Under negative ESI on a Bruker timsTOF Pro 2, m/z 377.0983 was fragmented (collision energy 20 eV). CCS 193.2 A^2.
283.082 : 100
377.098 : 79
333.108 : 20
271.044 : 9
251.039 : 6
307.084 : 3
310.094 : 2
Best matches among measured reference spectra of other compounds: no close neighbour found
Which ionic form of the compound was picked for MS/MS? [M-H]-
State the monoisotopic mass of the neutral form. 378.1052
Formula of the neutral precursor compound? C16H13F3N6O2
Which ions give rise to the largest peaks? 333.108 C15H12F3N6-; 283.082 C12H10F3N4O-; 271.044 C10H6F3N4O2-; 251.039 C10H5F2N4O2-
Equivalents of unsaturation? 12
Write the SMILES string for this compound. Oc1cc(-c2noc(C3(C(F)(F)F)CCN(c4ccccn4)C3)n2)ncn1
